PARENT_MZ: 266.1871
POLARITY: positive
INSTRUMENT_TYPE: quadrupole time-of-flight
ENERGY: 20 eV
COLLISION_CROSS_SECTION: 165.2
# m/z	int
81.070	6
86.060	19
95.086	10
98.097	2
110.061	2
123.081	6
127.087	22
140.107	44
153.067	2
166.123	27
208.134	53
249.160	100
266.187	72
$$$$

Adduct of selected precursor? [M+H]+
What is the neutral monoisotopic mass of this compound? 265.1790
What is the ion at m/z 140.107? C8H14NO+
Annotated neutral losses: H3N (ammonia) to 249.160
Elemental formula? C14H23N3O2
Write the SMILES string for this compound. Cc1noc(C)c1N(C)C(=O)CC1CCCCC1N
